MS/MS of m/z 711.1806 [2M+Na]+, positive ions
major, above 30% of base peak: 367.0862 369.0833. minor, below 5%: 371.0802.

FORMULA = C15H21ClN2O3S
RDBE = 6
INSTRUMENT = Bruker timsTOF Pro 2
COLLISION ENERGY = 20/40/60 eV combined
CCS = 242.1
